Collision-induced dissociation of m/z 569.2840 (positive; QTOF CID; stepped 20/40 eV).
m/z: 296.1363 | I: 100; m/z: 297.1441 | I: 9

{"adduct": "[2M+Na]+", "formula": "C15H19N3O2", "precursor_ion": "C30H38N6NaO4+"}
